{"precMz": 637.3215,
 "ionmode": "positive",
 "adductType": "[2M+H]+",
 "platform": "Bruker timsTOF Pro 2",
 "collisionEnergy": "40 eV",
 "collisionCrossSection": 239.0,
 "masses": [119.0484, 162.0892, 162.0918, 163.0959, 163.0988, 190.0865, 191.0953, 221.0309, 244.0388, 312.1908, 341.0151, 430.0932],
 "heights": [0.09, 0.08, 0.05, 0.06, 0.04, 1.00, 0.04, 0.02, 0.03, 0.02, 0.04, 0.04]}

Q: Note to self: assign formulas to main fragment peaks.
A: 190.0865 C11H12NO2+; 162.0918 C10H12NO+; 119.0484 C8H7O+
Q: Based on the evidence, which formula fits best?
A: C17H22N2O4
Q: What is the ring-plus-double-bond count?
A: 8
Q: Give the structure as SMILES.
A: Cc1ccc(C(=O)N(C)CC(=O)N2CCCC(C(=O)O)C2)cc1
Q: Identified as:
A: 1-{2-[N-methyl-1-(4-methylphenyl)formamido]acetyl}piperidine-3-carboxylic acid
